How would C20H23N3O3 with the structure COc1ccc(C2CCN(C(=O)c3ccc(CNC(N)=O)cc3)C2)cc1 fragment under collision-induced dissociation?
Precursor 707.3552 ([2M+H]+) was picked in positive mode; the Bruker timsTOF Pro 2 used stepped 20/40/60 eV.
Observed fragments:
160.0402 3 C9H6NO2+
177.0664 6 C9H9N2O2+
266.1550 3 C18H20NO+
294.1495 7 C19H20NO2+
337.1549 13 C20H21N2O3+
354.1818 100 C20H24N3O3+
